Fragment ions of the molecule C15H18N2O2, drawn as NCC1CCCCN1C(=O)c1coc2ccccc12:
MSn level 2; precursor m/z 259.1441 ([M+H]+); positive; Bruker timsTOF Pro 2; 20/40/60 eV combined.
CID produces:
79.055	2	C6H7+
81.071	4	C6H9+
89.039	27	C7H5+
98.097	14	C6H12N+
117.034	5	C8H5O+
145.029	100	C9H5O2+
242.119	74	C15H16NO2+
259.145	69	C15H19N2O2+
CCS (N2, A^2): 162.1
